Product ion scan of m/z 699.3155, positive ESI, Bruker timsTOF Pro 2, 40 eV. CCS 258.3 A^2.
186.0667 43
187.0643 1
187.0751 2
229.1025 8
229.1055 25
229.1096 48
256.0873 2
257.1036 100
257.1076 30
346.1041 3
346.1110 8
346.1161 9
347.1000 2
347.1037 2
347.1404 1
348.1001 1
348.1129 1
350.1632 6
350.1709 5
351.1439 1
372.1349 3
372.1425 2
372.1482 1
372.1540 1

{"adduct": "[2M+H]+", "neutral_mass": "349.1539", "formula": "C19H19N5O2", "rdbe": "13", "smiles": "Cc1nc(-c2cccc(C(=O)NC(C)C(=O)Nc3ccccc3)c2)n[nH]1"}
